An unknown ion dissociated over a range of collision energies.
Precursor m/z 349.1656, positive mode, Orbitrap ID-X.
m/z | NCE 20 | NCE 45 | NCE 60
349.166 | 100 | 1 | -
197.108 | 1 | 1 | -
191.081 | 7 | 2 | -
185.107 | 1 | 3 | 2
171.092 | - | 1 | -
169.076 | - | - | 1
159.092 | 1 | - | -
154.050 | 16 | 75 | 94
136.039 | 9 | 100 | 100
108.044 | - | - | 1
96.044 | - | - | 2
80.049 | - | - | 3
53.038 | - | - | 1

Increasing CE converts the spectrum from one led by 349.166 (C20H21N4O2+) to one led by 136.039 (C7H6NO2+).
Question: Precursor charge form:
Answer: [M+H]+
Question: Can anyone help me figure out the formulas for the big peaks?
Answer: 136.039 C7H6NO2+
Question: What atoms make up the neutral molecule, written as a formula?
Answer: C20H20N4O2
Question: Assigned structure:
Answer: Cn1cccc(C(=O)N2CC(n3c(C4CC4)nc4ccccc43)C2)c1=O
